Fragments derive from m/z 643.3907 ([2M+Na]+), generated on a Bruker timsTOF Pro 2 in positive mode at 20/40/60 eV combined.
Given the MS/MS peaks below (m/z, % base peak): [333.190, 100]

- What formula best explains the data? C15H26N4O3
- Peak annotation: 333.190 C15H26N4NaO3+
